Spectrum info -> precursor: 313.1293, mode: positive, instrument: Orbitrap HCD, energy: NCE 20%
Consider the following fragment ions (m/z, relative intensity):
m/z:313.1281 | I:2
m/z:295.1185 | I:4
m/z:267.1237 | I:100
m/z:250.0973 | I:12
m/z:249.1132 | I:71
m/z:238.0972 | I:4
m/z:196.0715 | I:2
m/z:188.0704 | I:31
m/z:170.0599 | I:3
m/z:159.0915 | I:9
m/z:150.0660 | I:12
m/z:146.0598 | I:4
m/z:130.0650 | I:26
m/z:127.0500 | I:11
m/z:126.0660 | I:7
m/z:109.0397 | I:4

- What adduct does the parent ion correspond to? [M+H]+
- Neutral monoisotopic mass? 312.1222
- Formula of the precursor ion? C16H17N4O3+
- Which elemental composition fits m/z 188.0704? C11H10NO2+
- What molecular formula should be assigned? C16H16N4O3
- What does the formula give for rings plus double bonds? 11
- Substructure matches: carboxylic acid, amide, benzene ring, indole, pyrazole
- Annotated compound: 3-(1H-indol-3-yl)-2-[(5-methyl-1H-pyrazol-3-yl)formamido]propanoic acid
- Structure, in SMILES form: Cc1cc(C(=O)NC(Cc2c[nH]c3ccccc23)C(=O)O)n[nH]1
